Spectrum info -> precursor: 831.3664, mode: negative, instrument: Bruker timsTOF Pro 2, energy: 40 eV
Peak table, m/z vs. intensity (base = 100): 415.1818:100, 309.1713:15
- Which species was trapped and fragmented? [2M-H]-
- MolecularFormula: C21H28N4O3S
